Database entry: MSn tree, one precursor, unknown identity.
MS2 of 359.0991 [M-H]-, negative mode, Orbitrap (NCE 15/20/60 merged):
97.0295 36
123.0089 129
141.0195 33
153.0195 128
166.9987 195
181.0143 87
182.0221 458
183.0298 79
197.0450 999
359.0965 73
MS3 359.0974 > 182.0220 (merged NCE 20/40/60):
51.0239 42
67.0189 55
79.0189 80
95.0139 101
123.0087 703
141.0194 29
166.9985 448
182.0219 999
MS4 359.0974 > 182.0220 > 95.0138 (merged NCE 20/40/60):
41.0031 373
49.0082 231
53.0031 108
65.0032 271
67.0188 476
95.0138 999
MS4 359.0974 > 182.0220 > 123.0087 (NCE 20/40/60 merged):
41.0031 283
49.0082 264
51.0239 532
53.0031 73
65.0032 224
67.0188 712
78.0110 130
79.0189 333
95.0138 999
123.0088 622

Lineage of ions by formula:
C15H19O10- -(C7H13O5)-> C8H6O5- -(C3H3O3)-> C5H3O2-
C15H19O10- -(C7H13O5)-> C8H6O5- -(C2H3O2)-> C6H3O3-
formula: C15H20O10
smiles: COc1cc(C(=O)OC2OC(CO)C(O)C(O)C2O)cc(O)c1OC
